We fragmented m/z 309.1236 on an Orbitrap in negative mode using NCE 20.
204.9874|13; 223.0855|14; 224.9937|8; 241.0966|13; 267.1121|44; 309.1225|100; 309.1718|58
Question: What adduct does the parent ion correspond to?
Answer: [M-H]-
Question: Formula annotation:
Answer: C18H18N2O3
Question: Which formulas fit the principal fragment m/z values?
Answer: 267.1121 C16H15N2O2-, 241.0966 C14H13N2O2-, 223.0855 C14H11N2O-
Question: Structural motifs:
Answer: amide, lactam, methoxy, benzene ring
Question: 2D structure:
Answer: COc1cccc(C(=O)N2c3ccccc3NC(=O)CC2C)c1
Question: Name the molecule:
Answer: 5-(3-methoxybenzoyl)-4-methyl-1,3,4,5-tetrahydro-2H-1,5-benzodiazepin-2-one
